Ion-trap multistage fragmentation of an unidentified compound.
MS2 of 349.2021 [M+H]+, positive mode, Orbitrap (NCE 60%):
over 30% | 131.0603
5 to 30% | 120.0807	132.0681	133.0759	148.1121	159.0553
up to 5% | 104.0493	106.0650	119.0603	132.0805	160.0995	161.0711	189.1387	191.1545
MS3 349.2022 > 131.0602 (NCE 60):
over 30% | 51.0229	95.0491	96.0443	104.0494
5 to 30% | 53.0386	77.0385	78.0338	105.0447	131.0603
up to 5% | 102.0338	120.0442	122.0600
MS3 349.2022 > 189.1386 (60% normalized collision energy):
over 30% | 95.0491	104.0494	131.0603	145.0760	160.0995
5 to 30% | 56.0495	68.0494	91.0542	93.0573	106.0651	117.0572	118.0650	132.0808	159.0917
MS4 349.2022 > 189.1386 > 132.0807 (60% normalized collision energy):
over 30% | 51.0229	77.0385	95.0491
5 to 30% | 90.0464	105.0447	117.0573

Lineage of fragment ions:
C21H25N4O+ -(C13H18N2O)-> C8H7N2+
C21H25N4O+ -(C9H8N2O)-> C12H17N2+ -(C3H7N)-> C9H10N+
1. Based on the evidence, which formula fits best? C21H24N4O
2. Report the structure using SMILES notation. CCC1CN(c2ccccc2)CCN1C(=O)Cc1c[nH]c2ncccc12
